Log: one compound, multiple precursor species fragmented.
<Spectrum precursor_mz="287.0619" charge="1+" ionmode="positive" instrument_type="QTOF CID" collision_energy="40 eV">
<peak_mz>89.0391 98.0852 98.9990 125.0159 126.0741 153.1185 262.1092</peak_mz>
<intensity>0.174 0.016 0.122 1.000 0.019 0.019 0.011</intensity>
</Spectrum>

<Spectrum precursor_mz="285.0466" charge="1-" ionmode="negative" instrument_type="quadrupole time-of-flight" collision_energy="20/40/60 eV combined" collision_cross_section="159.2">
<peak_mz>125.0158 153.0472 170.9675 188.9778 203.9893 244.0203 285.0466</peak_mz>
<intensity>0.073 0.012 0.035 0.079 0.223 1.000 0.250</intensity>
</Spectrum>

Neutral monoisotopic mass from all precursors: 286.0546 from 287.0619 as [M+H]+; 286.0539 from 285.0466 as [M-H]-.
Question: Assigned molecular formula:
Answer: C12H15ClN2O2S
Question: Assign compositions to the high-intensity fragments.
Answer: from the [M+H]+ precursor, 125.0159 C7H6Cl+, 89.0391 C7H5+
Question: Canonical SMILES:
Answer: CCC(CC#N)NS(=O)(=O)c1ccc(Cl)cc1C
